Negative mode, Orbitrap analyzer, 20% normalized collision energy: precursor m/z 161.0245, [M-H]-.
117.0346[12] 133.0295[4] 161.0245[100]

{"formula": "C9H6O3", "precursor_ion": "C9H5O3-", "fragments": "133.0295 C8H5O2-, 117.0346 C8H5O-", "class": "Phenylpropanoids and polyketides > Coumarins and derivatives", "groups": "phenol, benzene ring", "name": "6-Hydroxycoumarin", "smiles": "O=c1ccc2cc(O)ccc2o1"}
